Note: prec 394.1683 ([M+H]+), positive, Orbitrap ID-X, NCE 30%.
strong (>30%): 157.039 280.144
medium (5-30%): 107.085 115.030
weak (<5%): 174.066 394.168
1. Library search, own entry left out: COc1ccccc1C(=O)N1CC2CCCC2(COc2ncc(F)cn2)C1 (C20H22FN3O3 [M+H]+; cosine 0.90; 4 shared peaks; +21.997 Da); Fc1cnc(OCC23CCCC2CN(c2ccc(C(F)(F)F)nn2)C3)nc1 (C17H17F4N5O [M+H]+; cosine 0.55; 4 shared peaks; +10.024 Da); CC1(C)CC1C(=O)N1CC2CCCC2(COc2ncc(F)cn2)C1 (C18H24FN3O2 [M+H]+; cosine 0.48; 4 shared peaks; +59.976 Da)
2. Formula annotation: C21H20FN5O2
3. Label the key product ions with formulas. 280.144 C17H18N3O+; 157.039 C9H5N2O+; 107.085 C8H11+
4. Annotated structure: O=C(c1ccc2nccnc2c1)N1CC2CCCC2(COc2ncc(F)cn2)C1
